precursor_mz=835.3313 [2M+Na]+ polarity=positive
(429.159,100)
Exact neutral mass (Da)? 406.1704. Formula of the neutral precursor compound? C21H24F2N2O4. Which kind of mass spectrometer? Bruker timsTOF Pro 2. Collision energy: stepped 20/40/60 eV. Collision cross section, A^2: 264.4.
